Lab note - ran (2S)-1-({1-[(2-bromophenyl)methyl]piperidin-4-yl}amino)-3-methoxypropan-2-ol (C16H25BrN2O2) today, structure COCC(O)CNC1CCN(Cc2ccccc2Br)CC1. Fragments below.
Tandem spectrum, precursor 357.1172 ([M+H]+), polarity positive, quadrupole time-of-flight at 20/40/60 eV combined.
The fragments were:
Large (30-100%) at m/z 168.9651 [C7H6Br+]	252.0389 [C12H15BrN+].
Medium (5-30%) at m/z 90.0470 [C7H6+]	357.1180 [C16H26BrN2O2+].
Small (0-5%) at m/z 89.0393 [C7H5+].
